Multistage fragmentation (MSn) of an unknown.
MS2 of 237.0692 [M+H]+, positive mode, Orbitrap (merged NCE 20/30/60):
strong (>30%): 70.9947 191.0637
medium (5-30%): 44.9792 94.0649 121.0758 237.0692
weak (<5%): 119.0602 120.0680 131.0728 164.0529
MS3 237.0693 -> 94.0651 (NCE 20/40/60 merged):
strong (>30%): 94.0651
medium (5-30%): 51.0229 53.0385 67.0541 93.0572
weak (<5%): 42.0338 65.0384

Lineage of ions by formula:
C11H13N2O2S+ -(C5H5NO2S)-> C6H8N+
FORMULA	C11H12N2O2S
SMILES	c1sc(-n2c(C)ccc2C)nc1CC(=O)O
NAME	2-[2-(2,5-dimethyl-1H-pyrrol-1-yl)-1,3-thiazol-4-yl]acetic acid
